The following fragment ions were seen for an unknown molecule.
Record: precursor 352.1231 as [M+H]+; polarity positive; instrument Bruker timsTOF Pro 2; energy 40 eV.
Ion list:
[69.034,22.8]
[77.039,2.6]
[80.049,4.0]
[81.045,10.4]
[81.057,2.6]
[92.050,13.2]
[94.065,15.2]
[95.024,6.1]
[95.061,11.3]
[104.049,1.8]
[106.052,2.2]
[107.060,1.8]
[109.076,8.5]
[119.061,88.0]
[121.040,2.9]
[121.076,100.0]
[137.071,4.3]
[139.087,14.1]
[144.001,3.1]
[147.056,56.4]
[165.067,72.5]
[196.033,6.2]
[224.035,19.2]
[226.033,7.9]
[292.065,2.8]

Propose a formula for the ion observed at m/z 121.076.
C7H9N2+
Chemical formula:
C17H19ClFN3O2
Rings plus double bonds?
9
Any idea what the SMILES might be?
C1CC(C(=O)Nc2ccc(F)c(Cl)c2)C(c2ccnn2C(C)C)O1
